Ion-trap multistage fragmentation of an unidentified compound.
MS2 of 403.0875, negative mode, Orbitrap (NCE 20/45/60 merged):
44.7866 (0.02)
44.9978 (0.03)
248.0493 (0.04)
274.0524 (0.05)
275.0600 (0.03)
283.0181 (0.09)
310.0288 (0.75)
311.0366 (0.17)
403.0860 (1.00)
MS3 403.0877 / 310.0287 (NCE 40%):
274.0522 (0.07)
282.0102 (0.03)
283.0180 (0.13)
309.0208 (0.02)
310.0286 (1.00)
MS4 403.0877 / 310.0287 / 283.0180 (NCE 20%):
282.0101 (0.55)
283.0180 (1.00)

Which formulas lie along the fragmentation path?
C21H13ClFN6-, minus C6H7N gives C15H6ClFN5-, minus CHN gives C14H5ClFN4-
How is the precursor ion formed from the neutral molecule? [M-H]-
Chemical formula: C21H14ClFN6
Name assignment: Tpl2 Kinase Inhibitor
Top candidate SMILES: c1(Nc2ccc(F)c(Cl)c2)c(C#N)cnc2cnc(NCc3cccnc3)cc12
